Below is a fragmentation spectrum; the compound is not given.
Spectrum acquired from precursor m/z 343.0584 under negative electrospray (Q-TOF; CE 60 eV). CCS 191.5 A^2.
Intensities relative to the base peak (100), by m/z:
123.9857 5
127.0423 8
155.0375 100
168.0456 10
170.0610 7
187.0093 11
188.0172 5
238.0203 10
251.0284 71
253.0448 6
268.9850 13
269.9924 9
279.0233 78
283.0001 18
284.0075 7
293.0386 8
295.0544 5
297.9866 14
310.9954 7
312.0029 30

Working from [M-H]-: M = 343.0584 + 1.0073 = 344.0657 Da.
The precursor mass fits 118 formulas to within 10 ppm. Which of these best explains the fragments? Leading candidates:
C17H16N2O2S2 +1.0 ppm, 100%
C9H17F5N2O2S2 +1.5 ppm, 93%
C13H12F3N4O2P +2.0 ppm, 93%
C15H18FO4PS +2.7 ppm, 95%
C12H11F3N6OS -3.0 ppm, 100%
Parsimony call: C17H16N2O2S2 (+1.0 ppm, RDBE 11) beats C12H11F3N6OS, which covers the fragments equally but needs more heteroatom kinds.
MS2 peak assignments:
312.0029 C15H8N2O2S2-, loss of C2H7
284.0075 C14H8N2OS2-, loss of C3H7O
283.0001 C14H7N2OS2-, loss of C3H8O
279.0233 C15H7N2O2S-, loss of C2H8S
251.0284 C14H7N2OS-, loss of C3H8OS
We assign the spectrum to 2-{1-[4-methoxy-3-(methylsulfanyl)phenyl]prop-1-en-2-yl}-3H,4H-thieno[2,3-d]pyrimidin-4-one, formula C17H16N2O2S2, SMILES COc1ccc(C=C(C)c2nc3sccc3c(=O)[nH]2)cc1SC.
